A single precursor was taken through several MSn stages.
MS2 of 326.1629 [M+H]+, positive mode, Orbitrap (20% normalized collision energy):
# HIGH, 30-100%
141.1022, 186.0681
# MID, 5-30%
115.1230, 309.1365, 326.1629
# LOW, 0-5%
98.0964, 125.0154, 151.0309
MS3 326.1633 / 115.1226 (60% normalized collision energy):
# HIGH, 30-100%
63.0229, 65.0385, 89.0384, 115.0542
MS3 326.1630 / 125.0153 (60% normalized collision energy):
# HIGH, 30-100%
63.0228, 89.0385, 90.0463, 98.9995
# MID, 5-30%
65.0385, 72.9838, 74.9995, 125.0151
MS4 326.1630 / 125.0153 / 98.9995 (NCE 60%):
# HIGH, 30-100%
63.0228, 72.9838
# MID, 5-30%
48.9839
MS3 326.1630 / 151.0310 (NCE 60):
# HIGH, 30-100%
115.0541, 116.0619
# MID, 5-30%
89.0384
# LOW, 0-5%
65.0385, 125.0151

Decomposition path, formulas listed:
C16H25ClN3O2+, minus C10H10ClNO2 gives C6H15N2+
C16H25ClN3O2+, minus C9H19N3O2 gives C7H6Cl+, minus C2H2 gives C5H4Cl+
C16H25ClN3O2+, minus C7H17N3O2 gives C9H8Cl+
Predicted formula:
C16H24ClN3O2
Proposed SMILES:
c1cc(Cl)ccc1C(CO)CNC(=O)NCC1CCCC1N
